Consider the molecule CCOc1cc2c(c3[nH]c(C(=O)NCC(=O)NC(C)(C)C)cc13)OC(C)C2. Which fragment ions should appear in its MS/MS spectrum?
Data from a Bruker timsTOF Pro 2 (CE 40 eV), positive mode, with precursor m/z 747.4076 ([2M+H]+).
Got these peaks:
301.119 100 <C16H17N2O4+>, 374.208 39 <C20H28N3O4+>, 244.097 31 <C14H14NO3+>,
318.145 5 <C16H20N3O4+>, 230.117 3 <C14H16NO2+>
Ion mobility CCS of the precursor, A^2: 275.1
